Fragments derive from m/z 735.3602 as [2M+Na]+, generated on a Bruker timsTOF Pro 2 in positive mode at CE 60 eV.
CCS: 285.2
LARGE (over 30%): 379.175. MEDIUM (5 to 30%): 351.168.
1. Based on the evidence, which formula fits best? C19H24N4O3
2. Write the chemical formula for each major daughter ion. 379.175 C19H24N4NaO3+
3. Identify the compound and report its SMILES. CCOC1COCC1n1cc(C(=O)N2c3ccccc3CC2(C)C)nn1
